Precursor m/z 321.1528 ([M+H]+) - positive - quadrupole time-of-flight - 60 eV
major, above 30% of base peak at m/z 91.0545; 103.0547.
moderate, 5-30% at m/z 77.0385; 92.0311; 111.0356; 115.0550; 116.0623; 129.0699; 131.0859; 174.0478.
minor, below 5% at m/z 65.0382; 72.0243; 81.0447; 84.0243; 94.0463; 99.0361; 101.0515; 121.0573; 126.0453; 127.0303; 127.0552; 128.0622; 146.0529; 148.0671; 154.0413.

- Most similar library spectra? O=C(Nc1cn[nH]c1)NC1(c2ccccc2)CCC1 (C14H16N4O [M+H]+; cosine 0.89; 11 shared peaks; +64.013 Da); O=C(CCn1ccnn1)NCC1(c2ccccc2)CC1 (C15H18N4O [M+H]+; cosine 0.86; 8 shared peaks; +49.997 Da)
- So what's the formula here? C16H18F2N4O
- What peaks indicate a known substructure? 77.0385 = phenyl
- What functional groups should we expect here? urea, benzene ring, pyrazole
- Enter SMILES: O=C(Nc1cnn(CC(F)F)c1)NC1(c2ccccc2)CCC1
